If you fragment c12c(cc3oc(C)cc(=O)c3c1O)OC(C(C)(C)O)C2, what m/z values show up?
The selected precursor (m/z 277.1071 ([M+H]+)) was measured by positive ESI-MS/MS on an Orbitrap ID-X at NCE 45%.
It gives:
     mass INTENSITY     label
 177.0548        56  C10H9O3+
 189.0548        46  C11H9O3+
 205.0496      1000  C11H9O4+
 217.0498       135  C12H9O4+
 241.0861        39 C15H13O3+
 244.0732        53 C14H12O4+
 259.0964       130 C15H15O4+
 277.1074        70 C15H17O5+
